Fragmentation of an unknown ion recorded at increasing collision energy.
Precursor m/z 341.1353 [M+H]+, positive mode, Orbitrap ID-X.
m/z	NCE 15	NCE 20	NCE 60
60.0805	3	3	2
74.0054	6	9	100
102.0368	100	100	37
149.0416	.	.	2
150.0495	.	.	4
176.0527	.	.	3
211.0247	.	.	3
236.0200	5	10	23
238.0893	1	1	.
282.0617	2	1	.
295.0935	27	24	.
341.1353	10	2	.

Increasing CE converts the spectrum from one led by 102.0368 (C4H8NS+) to one led by 74.0054 (C2H4NS+).
For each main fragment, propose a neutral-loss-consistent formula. 295.0935 C14H19N2OS2+; 236.0200 C11H10NOS2+; 102.0368 C4H8NS+; 74.0054 C2H4NS+
State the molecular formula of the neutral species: C16H24N2O2S2
Proposed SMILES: CCOC(=O)c1c(NC(=S)N(C)CC)sc2c1C(C)CCC2
Name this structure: ethyl 2-({[ethyl(methyl)amino]carbothioyl}amino)-4-methyl-4,5,6,7-tetrahydro-1-benzothiophene-3-carboxylate
